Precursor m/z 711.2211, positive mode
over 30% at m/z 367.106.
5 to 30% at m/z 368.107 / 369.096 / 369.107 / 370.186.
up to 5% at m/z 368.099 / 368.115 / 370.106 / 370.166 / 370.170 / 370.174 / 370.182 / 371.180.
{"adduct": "[2M+Na]+", "formula": "C16H17ClN6O", "instrument": "Bruker timsTOF Pro 2", "collision_energy": "20 eV", "ccs": "263.1"}
